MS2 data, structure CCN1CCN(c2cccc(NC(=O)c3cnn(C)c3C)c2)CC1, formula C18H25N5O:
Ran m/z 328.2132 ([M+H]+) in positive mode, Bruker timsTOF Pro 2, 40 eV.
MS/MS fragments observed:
large (>30%): 123.0557 [C6H7N2O+]
medium (5-30%): 72.0807 [C4H10N+]; 97.0762 [C5H9N2+]; 257.1398 [C14H17N4O+]; 297.1588 [C16H19N5O+]; 328.2131 [C18H26N5O+]
small (<5%): 84.0808 [C5H10N+]; 176.0511
